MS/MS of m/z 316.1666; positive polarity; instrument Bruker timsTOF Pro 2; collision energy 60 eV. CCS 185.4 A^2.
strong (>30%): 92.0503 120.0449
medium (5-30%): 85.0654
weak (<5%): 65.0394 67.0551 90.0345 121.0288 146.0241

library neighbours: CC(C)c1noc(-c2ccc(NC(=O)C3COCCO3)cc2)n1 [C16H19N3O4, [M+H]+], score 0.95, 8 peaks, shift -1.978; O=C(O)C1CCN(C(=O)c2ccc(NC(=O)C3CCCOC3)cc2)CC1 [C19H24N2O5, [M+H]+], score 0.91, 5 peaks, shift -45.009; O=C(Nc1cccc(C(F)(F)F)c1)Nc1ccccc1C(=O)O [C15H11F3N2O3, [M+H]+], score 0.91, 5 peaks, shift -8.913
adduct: [M+H]+
neutral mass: 315.1583
candidate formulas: C17H21N3O3 (+3.3 ppm), C14H25ClF3NO (+5.2 ppm), C12H27F2N3S2 (-6.7 ppm), C10H18FN9O2 (+8.2 ppm), C14H22F5NO (-9.0 ppm); 33 CHNOPSFCl formulas within 10 ppm
formula: C17H21N3O3
fragments: 120.0449 C7H6NO+; 92.0503 C6H6N+; 85.0654 C5H9O+
smiles: CC(C)c1noc(-c2ccc(NC(=O)C3CCCCO3)cc2)n1
name: N-{4-[3-(propan-2-yl)-1,2,4-oxadiazol-5-yl]phenyl}oxane-2-carboxamide
